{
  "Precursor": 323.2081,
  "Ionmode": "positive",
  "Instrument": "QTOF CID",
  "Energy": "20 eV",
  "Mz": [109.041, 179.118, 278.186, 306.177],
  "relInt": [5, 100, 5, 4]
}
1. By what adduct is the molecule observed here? [M+H]+
2. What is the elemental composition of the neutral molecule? C16H26N4O3
3. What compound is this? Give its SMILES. CCC(CC)n1ncc(C(=O)N2CC(OC)CC2C(N)=O)c1C
4. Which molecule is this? (2S,4S)-4-methoxy-1-[5-methyl-1-(pentan-3-yl)-1H-pyrazole-4-carbonyl]pyrrolidine-2-carboxamide
